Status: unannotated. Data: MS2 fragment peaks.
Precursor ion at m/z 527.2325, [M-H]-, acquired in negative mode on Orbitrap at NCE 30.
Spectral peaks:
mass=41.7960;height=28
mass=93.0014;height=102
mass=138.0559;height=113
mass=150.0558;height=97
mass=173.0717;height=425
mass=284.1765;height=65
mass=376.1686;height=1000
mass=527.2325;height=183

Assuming [M-H]-, subtracting the adduct gives 527.2325 + 1.0073 = 528.2398 Da for the neutral.
Taking C27H36N4O5S from the 171 candidates at 5 ppm (-1.6 ppm error, RDBE 12).
Reading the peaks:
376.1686 C19H26N3O3S-, loss of C8H9NO2
284.1765 C17H22N3O-, loss of C10H13NO4S
173.0717 C10H9N2O-, loss of C17H26N2O4S
150.0558 C8H8NO2-, loss of C19H27N3O3S
138.0559 C7H8NO2-, loss of C20H27N3O3S
93.0014 C2H5O2S-, loss of C25H30N4O3
Likely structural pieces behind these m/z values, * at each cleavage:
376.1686 *NC(=O)c1c(C)n(C(C)C2CCN(S(=O)(=O)CC)CC2)c2ccccc12
284.1765 *NC(=O)c1c(C)n(C(C)C2CCN(*)CC2)c2ccccc12
173.0717 *NC(=O)c1c(C)n(*)c2ccccc12
150.0558 *Cc1c(OC)cc(C)[nH]c1=O
What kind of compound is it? Organoheterocyclic compounds > Indoles and derivatives > Indolecarboxylic acids and derivatives
Formula C27H36N4O5S - structure CCS(=O)(=O)N1CCC(C(C)n2c(C)c(C(=O)NCc3c(OC)cc(C)[nH]c3=O)c3ccccc32)CC1.
